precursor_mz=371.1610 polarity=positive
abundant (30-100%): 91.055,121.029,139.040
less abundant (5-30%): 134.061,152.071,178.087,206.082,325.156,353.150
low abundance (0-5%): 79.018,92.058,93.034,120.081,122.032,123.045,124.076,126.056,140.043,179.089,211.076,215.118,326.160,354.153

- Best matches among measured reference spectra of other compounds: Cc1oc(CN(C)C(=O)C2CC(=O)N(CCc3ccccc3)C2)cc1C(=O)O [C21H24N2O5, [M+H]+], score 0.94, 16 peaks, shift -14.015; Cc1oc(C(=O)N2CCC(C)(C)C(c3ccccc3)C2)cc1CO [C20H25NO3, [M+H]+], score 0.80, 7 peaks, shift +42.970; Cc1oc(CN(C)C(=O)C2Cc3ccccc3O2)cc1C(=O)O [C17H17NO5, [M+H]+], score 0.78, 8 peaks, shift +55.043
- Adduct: [M+H]+
- What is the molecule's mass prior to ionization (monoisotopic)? 370.1529
- Empirical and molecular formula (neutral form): C20H22N2O5
- Main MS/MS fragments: 353.150 C20H21N2O4+; 325.156 C19H21N2O3+; 206.082 C11H12NO3+; 178.087 C10H12NO2+; 139.040 C7H7O3+; 134.061 C8H8NO+; 121.029 C7H5O2+; 91.055 C7H7+
- Losses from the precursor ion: H2O (water) to 353.150, CH2O2 (formic acid (or H2O + CO)) to 325.156
- Is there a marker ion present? 91.055 = benzyl/tropylium
- Compound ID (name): 5-{[1-(1-benzyl-5-oxopyrrolidin-3-yl)-N-methylformamido]methyl}-2-methylfuran-3-carboxylic acid
- Structure, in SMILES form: Cc1oc(CN(C)C(=O)C2CC(=O)N(Cc3ccccc3)C2)cc1C(=O)O
- Instrument: Bruker timsTOF Pro 2
- Which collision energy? 40 eV
- CCS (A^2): 181.1
